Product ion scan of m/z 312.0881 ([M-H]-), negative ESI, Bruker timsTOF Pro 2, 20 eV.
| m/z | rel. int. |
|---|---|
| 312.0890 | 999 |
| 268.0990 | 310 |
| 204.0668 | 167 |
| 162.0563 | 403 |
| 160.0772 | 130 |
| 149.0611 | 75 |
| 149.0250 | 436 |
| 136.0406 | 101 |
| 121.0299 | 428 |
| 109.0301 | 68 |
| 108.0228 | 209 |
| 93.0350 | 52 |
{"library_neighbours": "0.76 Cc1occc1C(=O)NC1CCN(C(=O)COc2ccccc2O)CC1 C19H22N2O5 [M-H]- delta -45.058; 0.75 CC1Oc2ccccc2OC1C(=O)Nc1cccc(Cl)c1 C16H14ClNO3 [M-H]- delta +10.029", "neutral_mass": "313.0950", "formula": "C17H15NO5", "rdbe": "11", "smiles": "CC1Oc2ccccc2OC1C(=O)Nc1cccc(C(=O)O)c1"}
